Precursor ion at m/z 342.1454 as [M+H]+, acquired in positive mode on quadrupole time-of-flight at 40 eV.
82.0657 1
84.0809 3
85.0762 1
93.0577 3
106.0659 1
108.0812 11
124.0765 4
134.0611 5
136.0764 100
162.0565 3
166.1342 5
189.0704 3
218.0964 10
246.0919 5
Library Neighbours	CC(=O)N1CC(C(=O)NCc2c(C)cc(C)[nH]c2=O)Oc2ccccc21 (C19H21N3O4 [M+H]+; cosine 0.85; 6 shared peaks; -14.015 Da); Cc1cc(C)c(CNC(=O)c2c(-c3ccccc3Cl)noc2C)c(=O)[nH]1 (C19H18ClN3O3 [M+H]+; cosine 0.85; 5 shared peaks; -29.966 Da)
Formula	C18H19N3O4
Fragments	136.0764 C8H10NO+, 134.0611 C8H8NO+, 108.0812 C7H10N+
Groups	amide, lactam, benzene ring, pyridine
Smiles	Cc1cc(C)c(CNC(=O)CN2C(=O)COc3ccccc32)c(=O)[nH]1
